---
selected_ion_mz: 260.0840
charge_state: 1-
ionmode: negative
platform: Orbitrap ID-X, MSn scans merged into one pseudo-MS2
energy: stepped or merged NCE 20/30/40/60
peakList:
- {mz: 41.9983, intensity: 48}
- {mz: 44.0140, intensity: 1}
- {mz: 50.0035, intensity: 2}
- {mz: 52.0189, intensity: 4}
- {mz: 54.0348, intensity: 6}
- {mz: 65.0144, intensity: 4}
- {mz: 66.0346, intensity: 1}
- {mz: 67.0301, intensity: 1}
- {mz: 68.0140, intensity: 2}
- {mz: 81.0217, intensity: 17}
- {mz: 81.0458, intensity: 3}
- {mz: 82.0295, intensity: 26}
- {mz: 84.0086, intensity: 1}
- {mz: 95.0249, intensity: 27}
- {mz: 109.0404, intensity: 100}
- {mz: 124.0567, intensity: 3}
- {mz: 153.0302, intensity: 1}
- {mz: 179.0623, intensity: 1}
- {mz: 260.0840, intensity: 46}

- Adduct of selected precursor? [M-H]-
- Monoisotopic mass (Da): 261.0914
- Elemental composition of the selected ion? C13H11FN3O2-
- Main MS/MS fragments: 109.0404 C5H5N2O-; 95.0249 C4H3N2O-; 81.0458 C4H5N2-; 65.0144 C3HN2-; 41.9983 CNO-
- Which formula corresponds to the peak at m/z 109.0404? C5H5N2O-
- How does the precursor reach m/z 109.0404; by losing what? C8H6FNO
- What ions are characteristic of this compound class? 41.9983 = cyanate
- Give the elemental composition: C13H12FN3O2
- What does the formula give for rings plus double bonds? 9
- Key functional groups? amide; benzene ring; pyrimidine; aryl fluoride
- Connectivity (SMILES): Cc1cc(NC(=O)Cn2cccnc2=O)ccc1F
